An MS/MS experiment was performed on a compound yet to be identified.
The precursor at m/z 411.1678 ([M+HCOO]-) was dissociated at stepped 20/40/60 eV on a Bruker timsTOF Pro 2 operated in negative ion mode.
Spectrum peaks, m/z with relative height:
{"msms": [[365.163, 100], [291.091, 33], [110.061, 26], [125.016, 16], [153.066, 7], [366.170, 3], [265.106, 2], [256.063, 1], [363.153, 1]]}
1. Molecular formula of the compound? C19H27ClN2O3
2. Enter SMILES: CC(C)(C)OC(=O)N1CCCC(C(=O)NCCc2ccc(Cl)cc2)C1
3. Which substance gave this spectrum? tert-butyl 3-{[2-(4-chlorophenyl)ethyl]carbamoyl}piperidine-1-carboxylate
